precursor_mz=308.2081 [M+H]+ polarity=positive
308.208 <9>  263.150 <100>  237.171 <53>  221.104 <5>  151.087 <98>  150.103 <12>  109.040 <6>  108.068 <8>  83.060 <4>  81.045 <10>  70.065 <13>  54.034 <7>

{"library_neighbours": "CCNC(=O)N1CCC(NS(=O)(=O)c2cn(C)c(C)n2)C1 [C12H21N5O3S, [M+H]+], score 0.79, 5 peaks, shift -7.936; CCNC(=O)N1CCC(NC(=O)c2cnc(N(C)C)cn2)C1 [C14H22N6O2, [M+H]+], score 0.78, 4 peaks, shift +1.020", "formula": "C15H25N5O2", "fragments": "263.150 C13H19N4O2+; 237.171 C12H21N4O+; 151.087 C8H11N2O+; 150.103 C8H12N3+; 108.068 C6H8N2+; 81.045 C4H5N2+; 70.065 C4H8N+; 54.034 C3H4N+", "diagnostic_ions": "70.065 = pyrrolinium (proline/pyrrolidine immonium)", "smiles": "CC(C)c1cc(C(=O)NC2CCN(C(=O)NCC)C2)n(C)n1", "instrument": "Orbitrap ID-X, MSn scans merged into one pseudo-MS2", "collision_energy": "NCE 20/30/40/60 merged"}
